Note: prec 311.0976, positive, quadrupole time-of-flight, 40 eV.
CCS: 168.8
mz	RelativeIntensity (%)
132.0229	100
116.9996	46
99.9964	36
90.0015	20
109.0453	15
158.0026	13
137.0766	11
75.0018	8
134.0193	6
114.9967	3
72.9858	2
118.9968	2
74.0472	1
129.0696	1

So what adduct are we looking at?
[M+H]+
Composition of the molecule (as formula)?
C13H15FN4O2S
Canonical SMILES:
COc1nnc(NC(=O)NC(C)(C)c2cccc(F)c2)s1
Library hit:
1-[2-(3-fluorophenyl)propan-2-yl]-3-(5-methoxy-1,3,4-thiadiazol-2-yl)urea
